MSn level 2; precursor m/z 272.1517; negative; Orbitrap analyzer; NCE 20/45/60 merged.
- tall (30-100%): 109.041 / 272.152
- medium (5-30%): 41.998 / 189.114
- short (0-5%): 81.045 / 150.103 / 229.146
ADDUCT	[M-H]-
NEUTRAL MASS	273.1590
FORMULA	C14H19N5O
RDBE	8
SMILES	Cc1cc(=O)[nH]c(CNc2cc(CC(C)C)ncn2)n1
